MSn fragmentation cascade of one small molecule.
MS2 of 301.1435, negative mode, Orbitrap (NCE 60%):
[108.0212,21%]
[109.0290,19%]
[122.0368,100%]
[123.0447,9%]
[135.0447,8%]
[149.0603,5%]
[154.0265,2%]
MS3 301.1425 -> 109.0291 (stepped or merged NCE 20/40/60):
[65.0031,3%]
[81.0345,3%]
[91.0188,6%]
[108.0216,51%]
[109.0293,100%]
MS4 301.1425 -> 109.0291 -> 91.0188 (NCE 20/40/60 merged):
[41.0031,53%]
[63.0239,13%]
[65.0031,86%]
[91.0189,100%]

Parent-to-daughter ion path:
C18H21O4- -(C12H16O2)-> C6H5O2- -(H2O)-> C6H3O-
Question: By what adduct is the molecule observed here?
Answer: [M-H]-
Question: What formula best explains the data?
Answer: C18H22O4
Question: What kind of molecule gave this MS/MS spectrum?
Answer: Dibenzylbutane lignans
Question: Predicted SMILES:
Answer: CC(Cc1ccc(O)c(O)c1)C(C)Cc1ccc(O)c(O)c1
Question: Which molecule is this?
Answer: Masoprocol
Question: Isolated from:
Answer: Schisandra chinensis, Larrea tridentata, Larrea divaricata, Larrea cuneifolia
